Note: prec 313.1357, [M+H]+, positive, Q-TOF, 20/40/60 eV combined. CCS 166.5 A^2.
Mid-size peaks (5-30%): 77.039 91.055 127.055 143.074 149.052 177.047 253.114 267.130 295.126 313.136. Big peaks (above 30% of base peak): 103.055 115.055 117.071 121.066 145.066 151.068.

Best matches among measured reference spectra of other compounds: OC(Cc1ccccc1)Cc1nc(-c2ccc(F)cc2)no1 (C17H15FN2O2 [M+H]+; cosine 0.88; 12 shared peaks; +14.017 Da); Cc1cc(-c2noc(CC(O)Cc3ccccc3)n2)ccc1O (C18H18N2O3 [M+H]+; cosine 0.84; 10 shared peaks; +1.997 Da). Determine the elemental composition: C18H17FN2O2. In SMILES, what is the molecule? Cc1ccc(-c2noc(CC(O)Cc3ccccc3)n2)c(F)c1.
